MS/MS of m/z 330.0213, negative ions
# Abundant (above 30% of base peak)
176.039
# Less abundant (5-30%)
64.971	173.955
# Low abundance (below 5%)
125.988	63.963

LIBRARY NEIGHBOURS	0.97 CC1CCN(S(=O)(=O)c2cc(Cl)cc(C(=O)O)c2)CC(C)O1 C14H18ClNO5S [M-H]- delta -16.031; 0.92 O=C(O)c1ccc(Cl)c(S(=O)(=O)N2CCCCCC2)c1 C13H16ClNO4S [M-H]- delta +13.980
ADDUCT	[M-H]-
FORMULA	C13H14ClNO5S
PRECURSOR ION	C13H13ClNO5S-
FRAGMENTS	176.039 C6H10NO3S-, 173.955 C6H3ClO2S-, 64.971 HO2S-, 63.963 O2S-
GROUPS	carboxylic acid; sulfonamide; benzene ring; pyrrolidine; aryl chloride
SMILES	N1(S(=O)(=O)c2cc(Cl)cc(C(=O)O)c2)CC2COCC2C1
INSTRUMENT	Bruker timsTOF Pro 2
COLLISION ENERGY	40 eV
CCS	171.9
